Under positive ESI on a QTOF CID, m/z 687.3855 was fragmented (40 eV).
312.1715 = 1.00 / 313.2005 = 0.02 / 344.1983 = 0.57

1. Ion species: [2M+H]+
2. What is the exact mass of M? 343.1896
3. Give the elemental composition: C19H25N3O3
4. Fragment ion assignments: 344.1983 C19H26N3O3+, 312.1715 C18H22N3O2+
5. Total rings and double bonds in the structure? 9
6. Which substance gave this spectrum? methyl 5-[(4-benzyl-5-methyl-1,4-diazepan-1-yl)methyl]-1,2-oxazole-4-carboxylate
7. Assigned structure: c1noc(CN2CCC(C)N(Cc3ccccc3)CC2)c1C(=O)OC
